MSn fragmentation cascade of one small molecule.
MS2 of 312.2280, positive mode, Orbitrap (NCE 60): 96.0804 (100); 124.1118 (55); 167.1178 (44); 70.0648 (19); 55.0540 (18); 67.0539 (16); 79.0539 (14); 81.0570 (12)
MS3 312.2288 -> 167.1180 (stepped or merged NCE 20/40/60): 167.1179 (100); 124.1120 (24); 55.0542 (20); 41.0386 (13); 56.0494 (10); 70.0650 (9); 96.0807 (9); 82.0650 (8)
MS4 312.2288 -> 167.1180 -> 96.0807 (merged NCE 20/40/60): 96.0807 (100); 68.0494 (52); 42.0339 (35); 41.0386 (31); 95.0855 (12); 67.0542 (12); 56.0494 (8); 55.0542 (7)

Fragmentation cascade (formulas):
C16H30N3O3+ -(C7H15NO2)-> C9H15N2O+ -(C3H5NO)-> C6H10N+
Ion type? [M+H]+. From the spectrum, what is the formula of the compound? C16H29N3O3. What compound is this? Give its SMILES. COCC1(O)CCN(C(=O)NC2CCN(C3CC3)CC2)CC1.
